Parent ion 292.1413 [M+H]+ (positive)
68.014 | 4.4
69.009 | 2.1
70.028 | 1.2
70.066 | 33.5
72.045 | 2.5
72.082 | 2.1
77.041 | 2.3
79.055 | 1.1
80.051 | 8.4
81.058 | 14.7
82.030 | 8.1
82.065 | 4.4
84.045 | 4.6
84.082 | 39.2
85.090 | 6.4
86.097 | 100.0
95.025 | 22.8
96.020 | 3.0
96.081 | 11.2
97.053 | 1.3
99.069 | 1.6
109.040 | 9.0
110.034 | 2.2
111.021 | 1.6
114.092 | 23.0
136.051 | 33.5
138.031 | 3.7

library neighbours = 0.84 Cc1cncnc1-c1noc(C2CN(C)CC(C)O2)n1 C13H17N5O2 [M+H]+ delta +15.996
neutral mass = 291.1331
formula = C13H17N5O3
smiles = COc1cc(-c2noc(C3CN(C)CC(C)O3)n2)ncn1
name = (2R,6R)-2-[3-(6-methoxypyrimidin-4-yl)-1,2,4-oxadiazol-5-yl]-4,6-dimethylmorpholine
instrument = Bruker timsTOF Pro 2
collision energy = 60 eV
ccs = 170.3
